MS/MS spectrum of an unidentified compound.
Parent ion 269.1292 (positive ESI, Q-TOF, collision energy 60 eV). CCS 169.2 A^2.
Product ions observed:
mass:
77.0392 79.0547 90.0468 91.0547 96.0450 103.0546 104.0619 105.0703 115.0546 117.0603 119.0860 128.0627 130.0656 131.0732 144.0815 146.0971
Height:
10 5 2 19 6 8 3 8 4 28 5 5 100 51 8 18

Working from [M+H]+: M = 269.1292 - 1.0073 = 268.1219 Da.
19 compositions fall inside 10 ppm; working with C16H16N2O2 (+2.8 ppm; RDBE 10).
Top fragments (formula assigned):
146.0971 C10H12N+, loss of C6H5NO2
144.0815 C10H10N+, loss of C6H7NO2
131.0732 C9H9N+, loss of C7H8NO2
130.0656 C9H8N+, loss of C7H9NO2
105.0703 C8H9+, loss of C8H8N2O2
103.0546 C8H7+, loss of C8H10N2O2
96.0450 C5H6NO+, loss of C11H11NO
91.0547 C7H7+, loss of C9H10N2O2; benzyl/tropylium
77.0392 C6H5+, loss of C10H12N2O2; phenyl
Parts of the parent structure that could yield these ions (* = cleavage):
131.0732 *N1CCc2cc(C)ccc21
130.0656 *N1CCc2cc(C)ccc21
105.0703 *Cc1cc(C)ccc1*
103.0546 *Cc1cc(C)ccc1*
Compound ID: 1-(5-methyl-2,3-dihydro-1H-indol-1-yl)-2-(pyridin-3-yloxy)ethan-1-one; molecular formula C16H16N2O2; SMILES C1Cc2cc(C)ccc2N1C(=O)COc1cccnc1
